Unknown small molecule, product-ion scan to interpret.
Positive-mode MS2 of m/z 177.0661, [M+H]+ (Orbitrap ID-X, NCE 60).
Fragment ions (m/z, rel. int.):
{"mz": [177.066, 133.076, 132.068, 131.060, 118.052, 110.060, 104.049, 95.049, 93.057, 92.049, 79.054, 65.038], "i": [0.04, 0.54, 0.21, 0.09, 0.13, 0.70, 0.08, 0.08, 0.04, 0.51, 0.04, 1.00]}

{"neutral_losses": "CO2 (carbon dioxide) to 133.076, CH2O2 (formic acid (or H2O + CO)) to 131.060", "formula": "C9H8N2O2", "smiles": "Cc1ccc2ncc(C(=O)O)n2c1"}
